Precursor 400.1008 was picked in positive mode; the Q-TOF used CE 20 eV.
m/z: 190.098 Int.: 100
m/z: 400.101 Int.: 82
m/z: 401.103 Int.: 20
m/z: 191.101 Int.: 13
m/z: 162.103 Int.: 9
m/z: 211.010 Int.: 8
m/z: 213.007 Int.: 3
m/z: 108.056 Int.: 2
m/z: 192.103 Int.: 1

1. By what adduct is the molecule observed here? [M+H]+
2. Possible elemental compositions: C13H17ClF3N5O4 (+3.5 ppm), C19H18ClN5OS (+3.7 ppm), C19H15F2N5OS (-7.6 ppm), C22H16F3NOS (+7.7 ppm); 177 CHNOPSFCl formulas within 10 ppm
3. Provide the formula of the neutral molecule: C19H18ClN5OS
4. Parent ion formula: C19H19ClN5OS+
5. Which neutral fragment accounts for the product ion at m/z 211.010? C10H11N3O
6. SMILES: O=C(Nc1nc(-c2ccccc2Cl)cs1)C1CCN(c2cnccn2)CC1
